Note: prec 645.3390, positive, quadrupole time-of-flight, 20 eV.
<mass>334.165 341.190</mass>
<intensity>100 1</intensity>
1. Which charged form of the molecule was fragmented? [2M+Na]+
2. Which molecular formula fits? C17H21N5O
